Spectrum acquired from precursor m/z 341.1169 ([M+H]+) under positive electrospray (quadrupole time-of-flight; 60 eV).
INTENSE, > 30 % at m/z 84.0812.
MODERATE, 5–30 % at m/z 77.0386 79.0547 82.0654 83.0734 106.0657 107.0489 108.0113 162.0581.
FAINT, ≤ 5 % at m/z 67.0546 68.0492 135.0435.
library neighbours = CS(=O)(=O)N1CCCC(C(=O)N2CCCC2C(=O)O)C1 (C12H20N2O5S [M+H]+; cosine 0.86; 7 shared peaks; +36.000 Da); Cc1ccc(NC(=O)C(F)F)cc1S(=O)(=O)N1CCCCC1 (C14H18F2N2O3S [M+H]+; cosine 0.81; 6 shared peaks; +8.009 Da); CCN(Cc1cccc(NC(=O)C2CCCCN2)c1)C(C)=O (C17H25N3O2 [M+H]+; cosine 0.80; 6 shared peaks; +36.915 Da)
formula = C15H20N2O5S
fragments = 106.0657 C7H8N+, 84.0812 C5H10N+, 79.0547 C6H7+
diagnostic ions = 84.0812 = tetrahydropyridinium (piperidine type), 77.0386 = phenyl
smiles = CS(=O)(=O)N1CCCC(C(=O)NC(C(=O)O)c2ccccc2)C1
